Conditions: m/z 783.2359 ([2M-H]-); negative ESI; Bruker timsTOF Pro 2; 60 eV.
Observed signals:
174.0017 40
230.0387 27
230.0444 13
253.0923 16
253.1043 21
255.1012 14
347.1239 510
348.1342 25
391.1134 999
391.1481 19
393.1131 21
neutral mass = 392.1206
formula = C19H21FN2O4S
fragments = 391.1134 C19H20FN2O4S-
groups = carboxylic acid; tertiary amine; sulfonamide; benzene ring; piperidine; aryl fluoride
name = 4-{[4-(4-fluorobenzenesulfonamido)piperidin-1-yl]methyl}benzoic acid
smiles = O=C(O)c1ccc(CN2CCC(NS(=O)(=O)c3ccc(F)cc3)CC2)cc1
